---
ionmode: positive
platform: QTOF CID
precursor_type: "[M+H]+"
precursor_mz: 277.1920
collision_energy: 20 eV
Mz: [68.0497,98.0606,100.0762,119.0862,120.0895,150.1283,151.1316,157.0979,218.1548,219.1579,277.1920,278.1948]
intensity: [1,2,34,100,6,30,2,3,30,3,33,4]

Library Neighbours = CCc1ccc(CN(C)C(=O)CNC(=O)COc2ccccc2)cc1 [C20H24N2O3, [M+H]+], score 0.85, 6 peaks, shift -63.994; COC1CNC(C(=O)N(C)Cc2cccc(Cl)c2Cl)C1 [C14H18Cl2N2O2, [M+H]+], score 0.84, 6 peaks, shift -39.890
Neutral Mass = 276.1838
Formula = C16H24N2O2
Name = (2R,4R)-N-[(2,5-dimethylphenyl)methyl]-4-methoxy-N-methylpyrrolidine-2-carboxamide
Smiles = COC1CNC(C(=O)N(C)Cc2cc(C)ccc2C)C1
